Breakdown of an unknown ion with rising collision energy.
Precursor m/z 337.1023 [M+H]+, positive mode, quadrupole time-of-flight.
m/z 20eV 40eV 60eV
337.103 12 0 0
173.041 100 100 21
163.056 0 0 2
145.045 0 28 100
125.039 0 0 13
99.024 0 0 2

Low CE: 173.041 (C11H6FO+) most intense. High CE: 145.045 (C10H6F+) most intense.
Q: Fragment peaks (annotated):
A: 173.041 C11H6FO+; 145.045 C10H6F+
Q: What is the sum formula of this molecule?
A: C16H17FN2O3S
Q: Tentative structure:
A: NS(=O)(=O)C1CCCN(C(=O)c2ccc(F)c3ccccc23)C1
